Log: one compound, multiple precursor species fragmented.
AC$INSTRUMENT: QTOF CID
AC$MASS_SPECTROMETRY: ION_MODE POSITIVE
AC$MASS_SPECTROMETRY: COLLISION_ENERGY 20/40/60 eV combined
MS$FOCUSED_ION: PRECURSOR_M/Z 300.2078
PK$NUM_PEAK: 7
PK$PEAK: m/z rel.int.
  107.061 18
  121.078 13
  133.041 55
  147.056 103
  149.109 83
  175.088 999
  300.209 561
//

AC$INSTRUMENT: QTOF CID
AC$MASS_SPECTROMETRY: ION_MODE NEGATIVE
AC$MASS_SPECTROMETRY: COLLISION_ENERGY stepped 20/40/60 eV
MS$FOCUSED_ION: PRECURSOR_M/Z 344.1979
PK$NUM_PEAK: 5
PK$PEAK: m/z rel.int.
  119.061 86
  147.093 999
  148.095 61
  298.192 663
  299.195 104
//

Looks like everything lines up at 299.2005 from 300.2078 as [M+H]+, 299.1997 from 344.1979 as [M+HCOO]- neutral.
Formula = C18H25N3O
Fragments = from the [M+H]+ precursor, 175.088 C10H11N2O+, 149.109 C9H13N2+, 147.056 C8H7N2O+, 133.041 C7H5N2O+
Smiles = CC12CCCCC1CN2C(=O)Nc1cnc2c(c1)CCCC2
